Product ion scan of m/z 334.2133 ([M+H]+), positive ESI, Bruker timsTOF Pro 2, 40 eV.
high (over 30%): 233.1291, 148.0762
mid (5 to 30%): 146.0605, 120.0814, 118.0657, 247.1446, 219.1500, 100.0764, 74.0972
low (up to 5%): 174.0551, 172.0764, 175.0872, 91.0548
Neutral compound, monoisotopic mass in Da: 333.2052. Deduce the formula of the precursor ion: C18H28N3O3+. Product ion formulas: 233.1291 C13H17N2O2+, 148.0762 C9H10NO+, 146.0605 C9H8NO+. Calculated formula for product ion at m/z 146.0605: C9H8NO+. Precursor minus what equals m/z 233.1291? C5H11NO. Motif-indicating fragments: 100.0764 = methylene-morpholinium. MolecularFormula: C18H27N3O3. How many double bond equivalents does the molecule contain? 7. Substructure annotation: amide, aniline nitrogen, benzene ring, morpholine. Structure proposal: N(CC)(CC)C(=O)CNc1cc(C(=O)N2CCOCC2)ccc1C. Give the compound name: N,N-diethyl-2-{[2-methyl-5-(morpholine-4-carbonyl)phenyl]amino}acetamide.
